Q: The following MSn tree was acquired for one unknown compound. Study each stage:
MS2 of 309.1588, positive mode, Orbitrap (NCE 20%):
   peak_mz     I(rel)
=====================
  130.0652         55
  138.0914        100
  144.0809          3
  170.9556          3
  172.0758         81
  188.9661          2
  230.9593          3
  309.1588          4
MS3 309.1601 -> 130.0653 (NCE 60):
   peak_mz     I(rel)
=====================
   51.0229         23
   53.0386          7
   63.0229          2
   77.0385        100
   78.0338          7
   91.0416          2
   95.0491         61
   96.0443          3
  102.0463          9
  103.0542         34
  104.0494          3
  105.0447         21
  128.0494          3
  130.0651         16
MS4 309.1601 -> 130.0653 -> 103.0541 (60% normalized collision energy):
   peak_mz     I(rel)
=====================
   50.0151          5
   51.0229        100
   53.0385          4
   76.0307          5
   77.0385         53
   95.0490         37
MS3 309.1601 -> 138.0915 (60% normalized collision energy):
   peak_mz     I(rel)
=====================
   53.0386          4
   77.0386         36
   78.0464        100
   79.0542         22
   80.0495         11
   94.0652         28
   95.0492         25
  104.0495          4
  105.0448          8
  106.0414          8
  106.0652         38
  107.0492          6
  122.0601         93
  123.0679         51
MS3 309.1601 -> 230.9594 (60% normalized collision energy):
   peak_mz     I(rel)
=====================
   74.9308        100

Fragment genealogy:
C19H21N2O2+ -(C10H13NO2)-> C9H8N+ -(CHN)-> C8H7+
C19H21N2O2+ -(C11H9NO)-> C8H12NO+
ADDUCT: [M+H]+
FORMULA: C19H20N2O2
SMILES: COc1ccc(C)cc1NC(=O)CCc1cccc2[nH]ccc12
NAME: 3-(1H-INDOL-4-YL)-N-(2-METHOXY-5-METHYLPHENYL)PROPANAMIDE
